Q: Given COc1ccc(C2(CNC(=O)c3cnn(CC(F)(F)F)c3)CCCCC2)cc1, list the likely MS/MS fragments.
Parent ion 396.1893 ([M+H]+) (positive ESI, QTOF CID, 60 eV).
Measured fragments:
77.0390/0.06 C6H5+
78.0462/0.04
91.0548/0.07
95.0864/0.05 C7H11+
121.0658/1.00
131.0421/0.02
151.0486/0.04 C5H6F3N2+
157.0218/0.02
177.0280/0.74 C6H4F3N2O+
194.0543/0.02 C6H7F3N3O+
CCS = 192.6
